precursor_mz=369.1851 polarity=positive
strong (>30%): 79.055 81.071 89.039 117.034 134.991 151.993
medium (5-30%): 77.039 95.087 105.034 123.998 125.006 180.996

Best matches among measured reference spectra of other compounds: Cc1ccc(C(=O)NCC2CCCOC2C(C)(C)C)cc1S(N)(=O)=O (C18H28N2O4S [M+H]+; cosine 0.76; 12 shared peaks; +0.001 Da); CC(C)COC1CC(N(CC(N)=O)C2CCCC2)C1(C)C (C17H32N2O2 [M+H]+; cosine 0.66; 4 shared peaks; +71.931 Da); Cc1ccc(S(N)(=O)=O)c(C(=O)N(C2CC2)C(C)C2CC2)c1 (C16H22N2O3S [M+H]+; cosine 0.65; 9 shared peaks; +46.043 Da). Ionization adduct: [M+H]+. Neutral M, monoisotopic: 368.1770. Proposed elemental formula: C18H28N2O4S. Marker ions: 105.034 = benzoyl, 77.039 = phenyl. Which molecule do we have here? N-(2,2-diethyl-3-methoxy-4-methylcyclobutyl)-5-methyl-2-sulfamoylbenzamide. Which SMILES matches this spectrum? CCC1(CC)C(NC(=O)c2cc(C)ccc2S(N)(=O)=O)C(C)C1OC. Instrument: Bruker timsTOF Pro 2. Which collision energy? 60 eV. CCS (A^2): 194.1.
